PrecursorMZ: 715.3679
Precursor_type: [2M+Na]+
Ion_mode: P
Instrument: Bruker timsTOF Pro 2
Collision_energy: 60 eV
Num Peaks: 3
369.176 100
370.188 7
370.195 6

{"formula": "C19H26N2O4"}
